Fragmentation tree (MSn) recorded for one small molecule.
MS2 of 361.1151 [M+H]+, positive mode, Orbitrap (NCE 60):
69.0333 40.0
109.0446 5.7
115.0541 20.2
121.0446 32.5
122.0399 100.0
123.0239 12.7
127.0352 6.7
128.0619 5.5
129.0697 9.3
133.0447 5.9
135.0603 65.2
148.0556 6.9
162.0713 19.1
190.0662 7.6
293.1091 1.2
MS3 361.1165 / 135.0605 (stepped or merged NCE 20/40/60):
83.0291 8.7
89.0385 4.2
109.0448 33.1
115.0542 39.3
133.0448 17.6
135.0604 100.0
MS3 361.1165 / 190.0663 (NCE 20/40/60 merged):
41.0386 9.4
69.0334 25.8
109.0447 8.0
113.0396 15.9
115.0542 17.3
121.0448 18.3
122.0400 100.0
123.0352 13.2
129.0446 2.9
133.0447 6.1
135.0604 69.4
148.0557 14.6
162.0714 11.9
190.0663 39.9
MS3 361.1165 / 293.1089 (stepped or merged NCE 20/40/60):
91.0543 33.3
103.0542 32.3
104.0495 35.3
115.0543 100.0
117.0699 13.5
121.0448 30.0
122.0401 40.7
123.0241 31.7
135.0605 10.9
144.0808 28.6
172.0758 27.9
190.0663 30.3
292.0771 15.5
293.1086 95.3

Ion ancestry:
C19H16F3N2O2+, minus C8H7F2NO gives C11H9FNO+
C19H16F3N2O2+, minus CH2F2O gives C18H14FN2O+
1. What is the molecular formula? C19H15F3N2O2
2. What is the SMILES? O=C(NCCc1coc(-c2ccc(F)cc2)n1)C(F)(F)c1ccccc1
